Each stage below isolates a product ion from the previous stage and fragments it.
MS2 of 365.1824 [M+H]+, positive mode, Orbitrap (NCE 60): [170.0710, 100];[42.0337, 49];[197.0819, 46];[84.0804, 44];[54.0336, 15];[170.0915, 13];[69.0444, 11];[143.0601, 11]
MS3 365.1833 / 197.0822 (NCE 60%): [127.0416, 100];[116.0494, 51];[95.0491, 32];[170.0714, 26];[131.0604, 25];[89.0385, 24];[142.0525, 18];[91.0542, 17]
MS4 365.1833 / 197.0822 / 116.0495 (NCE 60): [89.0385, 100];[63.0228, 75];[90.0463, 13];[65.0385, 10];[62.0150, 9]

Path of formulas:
C18H21N8O+, minus C7H12N4O gives C11H9N4+
1. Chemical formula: C18H20N8O
2. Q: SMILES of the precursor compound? Cc1c(C(=O)Nc2[nH]nc3c2c(-c2ccccc2)nn3C)nnn1C(C)C
